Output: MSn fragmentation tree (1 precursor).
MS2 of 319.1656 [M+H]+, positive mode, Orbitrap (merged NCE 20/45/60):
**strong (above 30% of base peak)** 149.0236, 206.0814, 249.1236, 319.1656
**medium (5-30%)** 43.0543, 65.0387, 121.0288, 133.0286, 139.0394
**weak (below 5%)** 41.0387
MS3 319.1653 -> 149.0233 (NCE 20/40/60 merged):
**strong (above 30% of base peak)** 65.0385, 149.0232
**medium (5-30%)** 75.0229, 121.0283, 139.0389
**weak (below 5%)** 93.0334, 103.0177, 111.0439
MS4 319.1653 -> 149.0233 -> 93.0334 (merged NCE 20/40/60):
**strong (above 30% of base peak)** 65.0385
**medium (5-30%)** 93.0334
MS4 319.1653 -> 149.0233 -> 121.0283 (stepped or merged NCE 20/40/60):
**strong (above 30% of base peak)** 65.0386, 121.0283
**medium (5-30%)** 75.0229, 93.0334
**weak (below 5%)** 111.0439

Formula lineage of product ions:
C17H23N2O4+ -(C9H18N2O)-> C8H5O3+ -(C2O2)-> C6H5O+
C17H23N2O4+ -(C9H18N2O)-> C8H5O3+ -(CO)-> C7H5O2+
Which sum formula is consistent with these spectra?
C17H22N2O4
Can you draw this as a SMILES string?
CC(C)C(=O)N1CCCN(C(=O)c2cccc(C(=O)O)c2)CC1
Molecule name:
3-[4-(2-methylpropanoyl)-1,4-diazepane-1-carbonyl]benzoic acid
